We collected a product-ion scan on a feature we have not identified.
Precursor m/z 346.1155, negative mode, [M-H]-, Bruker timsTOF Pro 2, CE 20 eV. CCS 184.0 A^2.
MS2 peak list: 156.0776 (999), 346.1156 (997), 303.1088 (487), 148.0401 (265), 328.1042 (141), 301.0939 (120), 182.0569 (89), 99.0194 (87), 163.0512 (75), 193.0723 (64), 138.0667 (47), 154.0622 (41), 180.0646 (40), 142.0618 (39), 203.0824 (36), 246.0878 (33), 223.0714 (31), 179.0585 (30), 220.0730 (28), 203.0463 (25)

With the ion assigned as [M-H]-, the free molecule has mass 346.1155 + 1.0073 = 347.1228.
Of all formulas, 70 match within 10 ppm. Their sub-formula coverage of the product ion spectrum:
C13H19F2N5O2S +0.1 ppm, 100%
C15H17N5O5 -0.6 ppm, 100%
C14H23FN3O2PS -1.4 ppm, 95%
C10H18ClN9O3 +1.9 ppm, 99%
Rather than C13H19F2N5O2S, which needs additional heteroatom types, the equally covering C15H17N5O5 is selected (-0.6 ppm, RDBE 10).
Assign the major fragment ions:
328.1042 C15H14N5O4-, loss of water (H2O)
303.1088 C14H15N4O4-, loss of isocyanic acid (CHNO)
301.0939 C14H13N4O4-, loss of formamide (or NH3 + CO) (CH3NO)
156.0776 C6H10N3O2-, loss of C9H6N2O3
148.0401 C8H6NO2-, loss of C7H10N4O3
Cleavage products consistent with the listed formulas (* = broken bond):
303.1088 *CN1CCN(C(=O)Nc2cc(-c3ccoc3C)on2)CC1=O
301.0939 *CN1CCN(C(=O)Nc2cc(-c3ccoc3C)on2)CC1=O
156.0776 *N1CCN(CC(N)=O)C(=O)C1
148.0401 *c1cc(-c2ccoc2C)on1
Identified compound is 4-(carbamoylmethyl)-N-[5-(2-methylfuran-3-yl)-1,2-oxazol-3-yl]-3-oxopiperazine-1-carboxamide; C15H17N5O5; c1coc(C)c1-c1cc(NC(=O)N2CCN(CC(N)=O)C(=O)C2)no1
